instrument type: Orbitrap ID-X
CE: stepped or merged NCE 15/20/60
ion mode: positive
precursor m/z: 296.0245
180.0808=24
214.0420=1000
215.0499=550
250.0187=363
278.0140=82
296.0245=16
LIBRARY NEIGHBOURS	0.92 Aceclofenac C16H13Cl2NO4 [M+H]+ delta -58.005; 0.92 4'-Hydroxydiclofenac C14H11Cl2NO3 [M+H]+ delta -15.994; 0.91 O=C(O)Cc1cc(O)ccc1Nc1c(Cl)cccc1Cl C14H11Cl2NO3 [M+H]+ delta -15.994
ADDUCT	[M+H]+
FORMULA	C14H11Cl2NO2
FRAGMENTS	278.0140 C14H10Cl2NO+, 250.0187 C13H10Cl2N+, 215.0499 C13H10ClN+, 214.0420 C13H9ClN+
SMILES	O=C(O)Cc1ccccc1Nc1c(Cl)cccc1Cl
NAME	diclofenac
